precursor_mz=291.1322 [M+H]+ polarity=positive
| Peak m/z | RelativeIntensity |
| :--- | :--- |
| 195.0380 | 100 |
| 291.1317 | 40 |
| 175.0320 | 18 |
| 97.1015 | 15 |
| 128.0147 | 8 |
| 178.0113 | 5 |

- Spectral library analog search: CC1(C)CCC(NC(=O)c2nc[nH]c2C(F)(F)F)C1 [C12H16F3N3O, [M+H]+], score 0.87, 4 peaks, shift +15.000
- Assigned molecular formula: C13H17F3N2O2
- Main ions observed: 195.0380 C6H6F3N2O2+; 175.0320 C6H5F2N2O2+; 97.1015 C7H13+
- Which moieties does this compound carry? amide; trifluoromethyl
- Enter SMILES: Cc1noc(C(F)(F)F)c1C(=O)NC1CCC(C)CC1
- Which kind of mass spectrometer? Bruker timsTOF Pro 2
- Which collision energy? 20 eV
- CCS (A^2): 160.9
